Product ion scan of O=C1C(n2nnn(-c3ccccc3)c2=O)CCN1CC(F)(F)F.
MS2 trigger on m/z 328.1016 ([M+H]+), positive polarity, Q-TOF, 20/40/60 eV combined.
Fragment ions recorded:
BEGIN PEAKS
83.0108/3;
92.0308/5;
110.0218/12;
112.0372/22;
119.0607/6;
138.0528/9;
146.0416/10;
161.0711/13;
166.0480/11;
181.0588/46;
209.0541/100;
328.1023/27
END PEAKS
Collision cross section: 165.8
